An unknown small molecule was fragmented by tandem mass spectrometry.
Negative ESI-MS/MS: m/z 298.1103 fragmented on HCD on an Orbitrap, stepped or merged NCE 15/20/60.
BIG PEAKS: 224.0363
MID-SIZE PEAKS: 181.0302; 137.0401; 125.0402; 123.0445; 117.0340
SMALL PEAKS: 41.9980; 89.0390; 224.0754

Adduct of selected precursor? [M-H]-. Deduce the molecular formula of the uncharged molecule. C14H18FNO5. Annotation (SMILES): CC(C)(C)OC(=O)NC(Cc1ccc(O)c(F)c1)C(=O)O. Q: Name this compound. N-Boc-3-Fluoro-L-tyrosine.
